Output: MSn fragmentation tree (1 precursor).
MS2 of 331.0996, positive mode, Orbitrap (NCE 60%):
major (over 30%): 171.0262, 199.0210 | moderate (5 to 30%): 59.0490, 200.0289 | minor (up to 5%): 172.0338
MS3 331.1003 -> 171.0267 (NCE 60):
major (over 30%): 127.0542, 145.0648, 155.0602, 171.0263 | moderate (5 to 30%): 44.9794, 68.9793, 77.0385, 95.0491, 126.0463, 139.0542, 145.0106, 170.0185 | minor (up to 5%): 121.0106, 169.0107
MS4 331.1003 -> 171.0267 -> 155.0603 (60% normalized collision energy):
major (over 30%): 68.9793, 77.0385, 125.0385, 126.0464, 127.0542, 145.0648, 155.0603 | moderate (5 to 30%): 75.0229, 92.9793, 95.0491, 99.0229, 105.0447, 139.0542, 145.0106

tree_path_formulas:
C18H19O4S+ -(C7H12O4)-> C11H7S+
Question: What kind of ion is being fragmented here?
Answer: [M+H]+
Question: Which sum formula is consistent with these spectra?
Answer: C18H18O4S
Question: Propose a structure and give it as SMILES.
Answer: CCOC(=O)C(C)(C)Oc1cccc2c3ccccc3[s+]([O-])c12
